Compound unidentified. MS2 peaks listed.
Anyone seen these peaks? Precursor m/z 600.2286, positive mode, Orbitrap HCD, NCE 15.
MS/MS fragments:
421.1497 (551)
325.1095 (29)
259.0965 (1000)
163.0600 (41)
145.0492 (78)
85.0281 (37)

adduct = [M+NH4]+
formula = C27H34O14
name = Gnetifolin K
smiles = COc1cc(C=Cc2cc(O)cc(OC3OC(CO)C(O)C(O)C3O)c2)ccc1OC1OC(CO)C(O)C(O)C1O
reported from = Gnetum gnemon
